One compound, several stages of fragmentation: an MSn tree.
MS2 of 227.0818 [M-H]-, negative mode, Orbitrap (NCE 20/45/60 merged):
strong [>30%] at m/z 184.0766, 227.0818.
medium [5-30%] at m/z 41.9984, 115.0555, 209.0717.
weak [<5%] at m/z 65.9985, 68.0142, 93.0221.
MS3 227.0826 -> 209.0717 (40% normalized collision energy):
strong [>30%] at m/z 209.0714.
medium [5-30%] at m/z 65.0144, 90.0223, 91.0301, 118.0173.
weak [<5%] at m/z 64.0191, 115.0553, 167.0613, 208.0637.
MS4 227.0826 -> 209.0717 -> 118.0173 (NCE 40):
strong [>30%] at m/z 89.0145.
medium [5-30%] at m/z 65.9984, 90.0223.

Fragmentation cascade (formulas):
C13H11N2O2- -(H2O)-> C13H9N2O- -(C7H7)-> C6H2N2O-
formula	C13H12N2O2
class	Organoheterocyclic compounds > Pyridines and derivatives > Pyridinecarboxylic acids and derivatives
smiles	NC(=O)c1c[nH]c(Cc2ccccc2)cc1=O
name	Aspernigrin A
